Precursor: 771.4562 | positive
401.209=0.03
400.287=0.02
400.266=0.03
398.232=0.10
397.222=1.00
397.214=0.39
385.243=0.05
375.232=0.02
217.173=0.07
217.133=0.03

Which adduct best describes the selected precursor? [2M+Na]+. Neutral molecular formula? C20H30N4O3. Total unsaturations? 8. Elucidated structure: CN1CCN(Cc2ccc(C(=O)NCCC(=O)N3CCOCC3)cc2)CC1. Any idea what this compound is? 4-[(4-methylpiperazin-1-yl)methyl]-N-[3-(morpholin-4-yl)-3-oxopropyl]benzamide. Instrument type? Bruker timsTOF Pro 2. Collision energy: stepped 20/40/60 eV. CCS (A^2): 287.0.
